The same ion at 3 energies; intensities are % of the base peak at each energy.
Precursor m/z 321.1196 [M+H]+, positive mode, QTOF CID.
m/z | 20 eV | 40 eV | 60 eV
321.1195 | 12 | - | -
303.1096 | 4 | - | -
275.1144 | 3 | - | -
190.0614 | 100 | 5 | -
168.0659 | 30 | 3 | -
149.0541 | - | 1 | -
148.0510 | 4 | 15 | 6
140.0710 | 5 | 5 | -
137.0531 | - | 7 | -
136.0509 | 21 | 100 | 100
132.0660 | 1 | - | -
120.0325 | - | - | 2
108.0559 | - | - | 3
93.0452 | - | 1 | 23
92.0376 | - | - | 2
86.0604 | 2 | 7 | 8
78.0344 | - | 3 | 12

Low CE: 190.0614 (C9H8N3O2+) most intense. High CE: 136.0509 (C6H6N3O+) most intense.
- Peak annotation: 190.0614 C9H8N3O2+, 168.0659 C8H10NO3+, 148.0510 C7H6N3O+, 136.0509 C6H6N3O+, 78.0344 C5H4N+
- Give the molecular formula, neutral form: C14H16N4O5
- Predicted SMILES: O=C(O)C1COCCN1C(=O)CCn1nc2ccccn2c1=O
